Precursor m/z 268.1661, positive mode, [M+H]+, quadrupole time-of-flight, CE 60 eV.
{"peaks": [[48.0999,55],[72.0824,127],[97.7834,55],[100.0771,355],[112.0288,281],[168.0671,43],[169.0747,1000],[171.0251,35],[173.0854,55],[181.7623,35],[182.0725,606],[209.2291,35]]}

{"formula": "C13H21N3O3", "smiles": "Cc1noc(C)c1CCNC(=O)C1NCCOC1C"}
